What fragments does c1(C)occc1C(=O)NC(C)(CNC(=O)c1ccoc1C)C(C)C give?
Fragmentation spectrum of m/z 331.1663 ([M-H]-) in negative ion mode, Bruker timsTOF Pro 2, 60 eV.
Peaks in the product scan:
mz,intensity,formula
81.036,100,C5H5O-
124.040,42,C6H6NO2-
122.058,8,
123.033,7,C6H5NO2-
93.036,6,C6H5O-
